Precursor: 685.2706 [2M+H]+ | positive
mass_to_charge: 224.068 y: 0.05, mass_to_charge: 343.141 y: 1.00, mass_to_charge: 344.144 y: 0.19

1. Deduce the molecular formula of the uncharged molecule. C17H18N4O4
2. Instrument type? Bruker timsTOF Pro 2
3. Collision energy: 20 eV
4. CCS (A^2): 249.9
